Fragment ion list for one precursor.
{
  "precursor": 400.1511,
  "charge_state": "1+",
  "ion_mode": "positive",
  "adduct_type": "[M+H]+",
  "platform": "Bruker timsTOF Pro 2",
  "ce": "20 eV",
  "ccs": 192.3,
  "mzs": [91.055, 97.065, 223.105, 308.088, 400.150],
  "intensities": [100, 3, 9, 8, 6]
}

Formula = C18H23F2N3O3S
Smiles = O=S(=O)(c1cnn(CC(F)F)c1)N(Cc1ccccc1)CC1CCOCC1
